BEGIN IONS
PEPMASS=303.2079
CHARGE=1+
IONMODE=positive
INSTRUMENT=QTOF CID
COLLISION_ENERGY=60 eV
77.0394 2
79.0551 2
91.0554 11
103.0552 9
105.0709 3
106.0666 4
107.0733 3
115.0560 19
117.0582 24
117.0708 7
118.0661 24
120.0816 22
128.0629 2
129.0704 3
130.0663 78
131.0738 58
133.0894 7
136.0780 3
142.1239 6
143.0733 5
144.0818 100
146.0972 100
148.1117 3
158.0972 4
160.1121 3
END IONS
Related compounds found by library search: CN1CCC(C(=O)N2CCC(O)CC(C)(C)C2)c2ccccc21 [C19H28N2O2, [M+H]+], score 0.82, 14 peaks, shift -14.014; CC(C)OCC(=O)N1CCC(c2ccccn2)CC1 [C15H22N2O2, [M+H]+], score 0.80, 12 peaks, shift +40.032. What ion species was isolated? [M+H]+. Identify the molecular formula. C18H26N2O2. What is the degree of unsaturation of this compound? 7. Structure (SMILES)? CC1COCCN(C(=O)C2(c3ccc(N(C)C)cc3)CC2)C1. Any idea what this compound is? N,N-dimethyl-4-[1-(6-methyl-1,4-oxazepane-4-carbonyl)cyclopropyl]aniline.
